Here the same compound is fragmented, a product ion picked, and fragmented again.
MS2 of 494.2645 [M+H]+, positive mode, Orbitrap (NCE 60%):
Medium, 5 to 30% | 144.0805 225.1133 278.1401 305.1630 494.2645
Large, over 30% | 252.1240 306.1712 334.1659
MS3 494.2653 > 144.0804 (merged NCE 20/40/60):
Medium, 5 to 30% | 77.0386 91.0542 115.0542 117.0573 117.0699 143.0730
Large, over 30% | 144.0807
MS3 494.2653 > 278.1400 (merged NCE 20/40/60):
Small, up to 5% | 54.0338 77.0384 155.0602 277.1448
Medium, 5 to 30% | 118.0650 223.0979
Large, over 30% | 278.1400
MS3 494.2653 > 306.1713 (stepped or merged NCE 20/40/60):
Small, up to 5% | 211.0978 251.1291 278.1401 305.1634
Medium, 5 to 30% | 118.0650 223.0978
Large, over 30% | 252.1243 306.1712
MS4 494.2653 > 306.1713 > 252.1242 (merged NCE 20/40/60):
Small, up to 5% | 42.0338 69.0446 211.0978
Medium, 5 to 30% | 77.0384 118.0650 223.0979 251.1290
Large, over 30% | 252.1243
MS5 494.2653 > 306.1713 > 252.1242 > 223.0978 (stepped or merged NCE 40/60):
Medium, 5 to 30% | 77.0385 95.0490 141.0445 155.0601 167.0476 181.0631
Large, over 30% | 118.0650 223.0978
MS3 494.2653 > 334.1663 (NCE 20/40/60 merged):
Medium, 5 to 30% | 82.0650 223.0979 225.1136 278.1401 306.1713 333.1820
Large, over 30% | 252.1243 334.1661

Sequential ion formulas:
C29H32N7O+ -(C19H22N6O)-> C10H10N+
C29H32N7O+ -(C13H16N2O)-> C16H16N5+
C29H32N7O+ -(C11H12N2O)-> C18H20N5+ -(C4H6)-> C14H14N5+ -(CH3N)-> C13H11N4+
C29H32N7O+ -(C10H12N2)-> C19H20N5O+
{"formula": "C29H31N7O", "name": "1-{3,4-DIMETHYL-2-PHENYL-2H-PYRAZOLO[3,4-D]PYRIDAZIN-7-YL}-N-[2-(1H-INDOL-3-YL)ETHYL]PIPERIDINE-4-CARBOXAMIDE", "smiles": "Cc1nnc(N2CCC(C(=O)NCCc3c[nH]c4ccccc34)CC2)c2nn(-c3ccccc3)c(C)c12"}
